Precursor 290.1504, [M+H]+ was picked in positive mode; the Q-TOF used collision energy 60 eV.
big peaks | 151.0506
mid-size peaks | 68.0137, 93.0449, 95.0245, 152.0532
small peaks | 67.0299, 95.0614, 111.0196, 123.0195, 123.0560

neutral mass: 289.1426
fragments: 151.0506 C7H7N2O2+, 123.0195 C5H3N2O2+, 95.0245 C4H3N2O+, 93.0449 C5H5N2+, 68.0137 C3H2NO+
formula: C15H19N3O3
groups: amide, pyrrolidine, pyrazole
smiles: O=C(c1cc2n(n1)CCCO2)N1CC2C3CCC(O3)C2C1
name: 4-{5H,6H,7H-pyrazolo[3,2-b][1,3]oxazine-2-carbonyl}-10-oxa-4-azatricyclo[5.2.1.0,2,6]decane
